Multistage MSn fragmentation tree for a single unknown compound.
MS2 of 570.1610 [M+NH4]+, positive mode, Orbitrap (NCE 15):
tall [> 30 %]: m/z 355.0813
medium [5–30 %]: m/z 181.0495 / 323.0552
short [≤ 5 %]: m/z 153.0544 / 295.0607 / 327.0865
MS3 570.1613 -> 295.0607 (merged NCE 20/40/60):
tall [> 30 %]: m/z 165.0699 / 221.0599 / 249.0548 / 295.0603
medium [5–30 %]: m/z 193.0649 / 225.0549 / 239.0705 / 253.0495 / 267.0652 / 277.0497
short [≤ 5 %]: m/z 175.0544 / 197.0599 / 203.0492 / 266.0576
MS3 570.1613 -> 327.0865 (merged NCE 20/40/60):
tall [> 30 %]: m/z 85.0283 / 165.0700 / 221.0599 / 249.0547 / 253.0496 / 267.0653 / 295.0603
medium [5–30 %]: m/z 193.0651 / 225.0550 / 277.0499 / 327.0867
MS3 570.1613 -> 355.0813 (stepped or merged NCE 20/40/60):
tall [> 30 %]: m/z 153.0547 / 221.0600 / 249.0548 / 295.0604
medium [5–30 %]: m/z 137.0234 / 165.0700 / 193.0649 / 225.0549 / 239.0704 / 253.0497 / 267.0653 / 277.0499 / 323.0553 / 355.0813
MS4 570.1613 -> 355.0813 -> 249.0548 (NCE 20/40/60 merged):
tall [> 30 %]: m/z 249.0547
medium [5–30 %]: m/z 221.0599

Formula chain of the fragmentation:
C28H28NO12+ -(C11H17NO7)-> C17H11O5+
C28H28NO12+ -(C10H13NO6)-> C18H15O6+
C28H28NO12+ -(C9H13NO5)-> C19H15O7+ -(C3H6O4)-> C16H9O3+
Write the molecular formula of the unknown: C28H24O12. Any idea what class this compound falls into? Phenylpropanoids and polyketides > 2-arylbenzofuran flavonoids. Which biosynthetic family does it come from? Shikimates and Phenylpropanoids > Lignans > Neolignans. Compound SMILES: c1cc(O)c(O)cc1CC(OC(=O)C=Cc1ccc(O)c2c1C(C(=O)OC)C(c1ccc(O)c(O)c1)O2)C(=O)O. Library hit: Monomethyl lithospermate. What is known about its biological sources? Salvia miltiorrhiza, Lithospermum erythrorhizon.
